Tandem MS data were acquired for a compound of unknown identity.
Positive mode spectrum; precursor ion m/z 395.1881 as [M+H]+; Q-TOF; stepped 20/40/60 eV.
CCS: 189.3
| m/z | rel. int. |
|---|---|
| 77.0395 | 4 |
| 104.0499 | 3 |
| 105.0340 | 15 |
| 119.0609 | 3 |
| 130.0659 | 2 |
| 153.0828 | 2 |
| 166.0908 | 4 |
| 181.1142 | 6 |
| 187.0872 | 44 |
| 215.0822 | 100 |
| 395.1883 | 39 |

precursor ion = C22H24FN4O2+
fragments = 215.0822 C12H11N2O2+, 181.1142 C10H14FN2+, 166.0908 C9H11FN2+, 119.0609 C7H7N2+
formula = C22H23FN4O2
groups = amide; aniline nitrogen; benzene ring; aryl fluoride
smiles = CN1CCCN(C(=O)CCCc2nnc(-c3ccccc3)o2)c2cc(F)ccc21
